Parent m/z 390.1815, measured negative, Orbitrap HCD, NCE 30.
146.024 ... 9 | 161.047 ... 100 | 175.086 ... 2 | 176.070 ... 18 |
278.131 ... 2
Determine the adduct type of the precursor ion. [M-H]-. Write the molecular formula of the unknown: C23H25N3O3. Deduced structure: CCC1=Nc2ccccc2N=C(NC(=O)C2CC2)C1c1ccc(OC)c(OC)c1.
